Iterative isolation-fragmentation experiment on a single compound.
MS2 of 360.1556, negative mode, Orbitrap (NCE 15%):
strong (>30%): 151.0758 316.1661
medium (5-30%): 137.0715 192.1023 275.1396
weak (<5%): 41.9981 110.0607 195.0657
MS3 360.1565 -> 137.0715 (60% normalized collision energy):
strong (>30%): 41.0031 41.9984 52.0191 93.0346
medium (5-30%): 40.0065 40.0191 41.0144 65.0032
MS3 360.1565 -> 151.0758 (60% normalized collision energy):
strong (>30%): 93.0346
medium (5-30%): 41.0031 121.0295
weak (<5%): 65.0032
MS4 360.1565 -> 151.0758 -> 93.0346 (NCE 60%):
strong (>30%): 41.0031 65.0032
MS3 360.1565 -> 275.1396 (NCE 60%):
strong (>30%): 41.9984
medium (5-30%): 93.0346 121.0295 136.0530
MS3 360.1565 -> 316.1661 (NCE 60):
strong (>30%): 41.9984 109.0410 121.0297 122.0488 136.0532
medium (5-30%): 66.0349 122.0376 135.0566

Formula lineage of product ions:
C18H22N3O5- -(C11H13NO4)-> C7H9N2O-
C18H22N3O5- -(C9H11N3O3)-> C9H11O2- -(C3H6O)-> C6H5O-
C18H22N3O5- -(CO2)-> C17H22N3O3-
{"adduct": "[M-H]-", "formula": "C18H23N3O5", "smiles": "c1c(OC)cc(OC)cc1C(C(=O)O)N1CCCC(c2nc(C)no2)C1", "name": "2-(3,5-dimethoxyphenyl)-2-[3-(3-methyl-1,2,4-oxadiazol-5-yl)piperidin-1-yl]acetic acid"}
